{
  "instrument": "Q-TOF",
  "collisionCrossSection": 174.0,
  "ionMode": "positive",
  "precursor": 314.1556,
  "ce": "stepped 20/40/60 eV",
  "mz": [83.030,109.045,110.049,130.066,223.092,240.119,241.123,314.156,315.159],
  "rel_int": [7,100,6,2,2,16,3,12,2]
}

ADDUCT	[M+H]+
FORMULA	C19H20FNO2
FRAGMENTS	240.119 C16H15FN+; 109.045 C7H6F+
DIAGNOSTIC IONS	109.045 = fluorobenzyl
SMILES	CCOC(=O)C1(NCc2ccc(F)cc2)Cc2ccccc2C1
NAME	ethyl 2-{[(4-fluorophenyl)methyl]amino}-2,3-dihydro-1H-indene-2-carboxylate
